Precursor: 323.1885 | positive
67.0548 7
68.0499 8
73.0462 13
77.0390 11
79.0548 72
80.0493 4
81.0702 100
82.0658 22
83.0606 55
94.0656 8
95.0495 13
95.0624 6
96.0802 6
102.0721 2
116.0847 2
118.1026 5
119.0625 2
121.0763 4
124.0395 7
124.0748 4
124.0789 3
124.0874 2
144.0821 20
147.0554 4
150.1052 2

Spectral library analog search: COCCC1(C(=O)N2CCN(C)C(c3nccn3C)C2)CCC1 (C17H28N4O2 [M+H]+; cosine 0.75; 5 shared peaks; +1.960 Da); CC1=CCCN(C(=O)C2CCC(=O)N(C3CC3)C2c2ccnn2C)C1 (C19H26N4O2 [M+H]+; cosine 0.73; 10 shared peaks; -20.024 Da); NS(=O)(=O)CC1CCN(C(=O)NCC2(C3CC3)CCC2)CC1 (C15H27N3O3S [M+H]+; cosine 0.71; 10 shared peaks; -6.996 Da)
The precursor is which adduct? [M+H]+
Predicted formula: C16H23FN4O2
Q: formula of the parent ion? C16H24FN4O2+
Ring/double-bond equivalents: 7
Compound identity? 4-[4-(fluoromethyl)piperidine-1-carbonyl]-1-methyl-5-(1-methyl-1H-pyrazol-5-yl)pyrrolidin-2-one
Best-matching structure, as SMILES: C1CC(CF)CCN1C(=O)C1CC(=O)N(C)C1c1ccnn1C
MS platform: Bruker timsTOF Pro 2
Which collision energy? 60 eV
CCS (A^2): 182.5
